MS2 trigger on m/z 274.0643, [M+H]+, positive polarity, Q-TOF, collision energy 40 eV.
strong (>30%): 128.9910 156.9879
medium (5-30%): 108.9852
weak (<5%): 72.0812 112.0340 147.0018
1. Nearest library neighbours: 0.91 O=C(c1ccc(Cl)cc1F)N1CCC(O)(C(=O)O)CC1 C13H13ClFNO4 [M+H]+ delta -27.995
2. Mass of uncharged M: 273.0568
3. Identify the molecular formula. C12H13ClFNO3
4. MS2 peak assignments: 128.9910 C6H3ClF+
5. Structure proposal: CCC(C(=O)O)N(C)C(=O)c1ccc(Cl)c(F)c1
